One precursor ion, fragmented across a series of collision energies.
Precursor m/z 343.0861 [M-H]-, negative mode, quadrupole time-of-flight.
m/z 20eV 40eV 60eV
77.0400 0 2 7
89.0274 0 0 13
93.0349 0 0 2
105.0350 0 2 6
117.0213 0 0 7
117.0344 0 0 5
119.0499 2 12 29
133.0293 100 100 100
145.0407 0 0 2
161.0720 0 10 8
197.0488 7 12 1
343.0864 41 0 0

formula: C18H17ClN2O3
smiles: c1c(C(=O)N(C)C)ccc(Cl)c1NC(=O)C1COc2ccccc21
